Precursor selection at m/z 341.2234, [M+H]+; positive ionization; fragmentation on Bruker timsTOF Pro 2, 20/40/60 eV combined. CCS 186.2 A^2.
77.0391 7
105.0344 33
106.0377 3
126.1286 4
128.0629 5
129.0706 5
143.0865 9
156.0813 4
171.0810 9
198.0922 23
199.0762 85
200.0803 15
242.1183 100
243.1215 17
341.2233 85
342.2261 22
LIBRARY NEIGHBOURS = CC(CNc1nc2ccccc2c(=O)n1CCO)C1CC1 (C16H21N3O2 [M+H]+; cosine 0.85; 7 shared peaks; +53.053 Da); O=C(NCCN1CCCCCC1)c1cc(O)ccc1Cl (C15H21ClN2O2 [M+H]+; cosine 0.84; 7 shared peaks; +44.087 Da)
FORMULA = C21H28N2O2
FRAGMENTS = 242.1183 C15H16NO2+, 199.0762 C13H11O2+, 198.0922 C13H12NO+, 171.0810 C12H11O+, 143.0865 C11H11+, 128.0629 C10H8+, 105.0344 C7H5O+, 77.0391 C6H5+
SMILES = Cc1oc(-c2ccccc2)c(C(=O)NCCN2CCCCC2C)c1C
